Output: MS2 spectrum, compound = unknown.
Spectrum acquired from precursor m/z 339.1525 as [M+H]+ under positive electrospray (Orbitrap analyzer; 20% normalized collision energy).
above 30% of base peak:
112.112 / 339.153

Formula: C20H22N2OS
Groups: amide, tertiary amine, benzene ring, piperidine
Smiles: c12ccccc1Sc1ccccc1N2C(=O)CN1CCC(C)CC1
